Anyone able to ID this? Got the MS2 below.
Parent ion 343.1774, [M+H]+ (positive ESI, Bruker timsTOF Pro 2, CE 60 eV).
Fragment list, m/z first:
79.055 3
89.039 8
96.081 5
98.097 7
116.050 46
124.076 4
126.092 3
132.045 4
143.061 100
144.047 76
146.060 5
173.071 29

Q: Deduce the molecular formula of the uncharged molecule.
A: C18H22N4O3
Q: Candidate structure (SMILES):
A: Cc1cccc2c(=O)n(CC(=O)N3CC(C(N)=O)CCC3C)cnc12
